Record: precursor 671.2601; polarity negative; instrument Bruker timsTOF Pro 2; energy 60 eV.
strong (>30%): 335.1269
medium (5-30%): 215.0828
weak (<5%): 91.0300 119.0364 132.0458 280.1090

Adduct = [2M-H]-
Formula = C17H16N6O2
Smiles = Cc1ccc(C(=O)NC2CC2)cc1NC(=O)c1cnc2[nH]nnc2c1
Name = N-[5-(cyclopropylcarbamoyl)-2-methylphenyl]-3H-[1,2,3]triazolo[4,5-b]pyridine-6-carboxamide
